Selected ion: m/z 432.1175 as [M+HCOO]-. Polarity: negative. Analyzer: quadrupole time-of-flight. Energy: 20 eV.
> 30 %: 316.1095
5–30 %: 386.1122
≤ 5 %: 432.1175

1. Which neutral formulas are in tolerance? C20H16F3N3O2 (-0.4 ppm), C20H19F2N3OS (-6.2 ppm), C12H26ClN5O3S2 (+7.1 ppm), C14H23F2NO7S (+7.7 ppm), C13H26ClN3O6S (-9.8 ppm); 129 CHNOPSFCl formulas within 10 ppm
2. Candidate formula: C20H16F3N3O2
3. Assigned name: 1-[2-(pyridin-4-yl)quinoline-4-carbonyl]-3-(trifluoromethyl)pyrrolidin-3-ol
4. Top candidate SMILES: O=C(c1cc(-c2ccncc2)nc2ccccc12)N1CCC(O)(C(F)(F)F)C1
